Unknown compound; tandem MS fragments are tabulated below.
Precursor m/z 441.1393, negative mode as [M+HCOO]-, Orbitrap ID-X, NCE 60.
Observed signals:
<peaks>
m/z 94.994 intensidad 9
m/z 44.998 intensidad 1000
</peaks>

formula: C18H19F3N4O3
smiles: CC(=O)NCC1CCN(C(=O)c2ccc(-c3noc(C(F)(F)F)n3)cc2)CC1
